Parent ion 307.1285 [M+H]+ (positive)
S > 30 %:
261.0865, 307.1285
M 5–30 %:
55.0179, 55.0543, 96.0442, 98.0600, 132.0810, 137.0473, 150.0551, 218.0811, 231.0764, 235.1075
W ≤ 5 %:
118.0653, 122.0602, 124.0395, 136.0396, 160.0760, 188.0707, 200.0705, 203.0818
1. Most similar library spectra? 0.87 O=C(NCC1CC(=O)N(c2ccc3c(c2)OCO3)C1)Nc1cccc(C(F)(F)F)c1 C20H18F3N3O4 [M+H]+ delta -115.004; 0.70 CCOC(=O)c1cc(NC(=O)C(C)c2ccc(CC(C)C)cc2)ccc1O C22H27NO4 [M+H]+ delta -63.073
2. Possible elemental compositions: C12H22ClF3O3 (+0.9 ppm), C15H18N2O5 (-1.1 ppm), C11H14F4N6 (-1.3 ppm), C16H19FN2OS (+3.3 ppm), C10H21F3N2O3S (-4.2 ppm); 20 CHNOPSFCl formulas within 5 ppm
3. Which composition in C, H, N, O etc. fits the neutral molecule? C15H18N2O5
4. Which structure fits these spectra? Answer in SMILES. CCOC(=O)NCC1CC(=O)N(c2ccc3c(c2)OCO3)C1
5. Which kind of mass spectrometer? Orbitrap ID-X
6. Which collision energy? NCE 20/30/60 merged
